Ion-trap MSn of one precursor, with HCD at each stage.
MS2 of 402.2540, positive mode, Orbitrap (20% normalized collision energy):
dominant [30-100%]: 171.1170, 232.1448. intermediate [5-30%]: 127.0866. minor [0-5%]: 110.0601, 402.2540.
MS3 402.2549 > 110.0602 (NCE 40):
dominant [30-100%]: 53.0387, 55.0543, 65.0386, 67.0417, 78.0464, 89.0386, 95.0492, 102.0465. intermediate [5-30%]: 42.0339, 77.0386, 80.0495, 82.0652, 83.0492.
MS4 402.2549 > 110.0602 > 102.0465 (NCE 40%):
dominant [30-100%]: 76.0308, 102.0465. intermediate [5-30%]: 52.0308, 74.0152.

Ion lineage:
C26H32N3O+ -(C20H24N2)-> C6H8NO+
Q: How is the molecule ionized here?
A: [M+H]+
Q: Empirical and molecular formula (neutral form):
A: C26H31N3O
Q: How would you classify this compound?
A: Azolidines / Imidazolidines
Q: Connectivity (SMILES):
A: O=C1NCN(c2ccccc2)C12CCN(C1CCC3CCCc4cccc1c43)CC2
